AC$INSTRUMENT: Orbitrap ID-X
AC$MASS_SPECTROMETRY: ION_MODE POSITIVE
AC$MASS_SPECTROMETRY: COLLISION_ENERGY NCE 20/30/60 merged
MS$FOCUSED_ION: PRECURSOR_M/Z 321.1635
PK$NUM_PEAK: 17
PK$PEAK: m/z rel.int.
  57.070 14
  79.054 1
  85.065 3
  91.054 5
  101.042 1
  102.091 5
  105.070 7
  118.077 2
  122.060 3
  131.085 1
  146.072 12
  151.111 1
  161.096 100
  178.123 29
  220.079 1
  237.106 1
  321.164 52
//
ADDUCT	[M+H]+
FRAGMENTS	178.123 C11H16NO+, 161.096 C11H13O+, 146.072 C10H10O+, 102.091 C5H12NO+, 57.070 C4H9+
FORMULA	C17H24N2O2S
RDBE	7
GROUPS	amide; benzene ring
SMILES	CC(C)(C)c1ccc(C(=O)NC(=S)NCC2CCCO2)cc1
